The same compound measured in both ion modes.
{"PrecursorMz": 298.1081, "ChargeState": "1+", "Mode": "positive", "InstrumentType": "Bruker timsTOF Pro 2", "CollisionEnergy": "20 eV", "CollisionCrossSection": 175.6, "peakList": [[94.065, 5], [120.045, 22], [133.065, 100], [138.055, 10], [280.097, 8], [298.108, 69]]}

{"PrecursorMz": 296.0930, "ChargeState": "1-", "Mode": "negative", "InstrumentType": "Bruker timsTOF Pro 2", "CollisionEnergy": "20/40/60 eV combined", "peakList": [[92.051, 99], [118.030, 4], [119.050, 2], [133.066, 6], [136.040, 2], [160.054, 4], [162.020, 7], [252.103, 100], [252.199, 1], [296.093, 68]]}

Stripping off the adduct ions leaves 297.1008 from 298.1081 as [M+H]+; 297.1003 from 296.0930 as [M-H]-.
- What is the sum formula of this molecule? C17H15NO4
- Interpreted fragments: from the [M-H]- precursor, 252.103 C16H14NO2-, 162.020 C8H4NO3-, 133.066 C9H9O-, 118.030 C7H4NO-, 92.051 C6H6N-
- What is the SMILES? c12ccc(CC(=O)Nc3ccc(C(=O)O)cc3)cc1CCO2
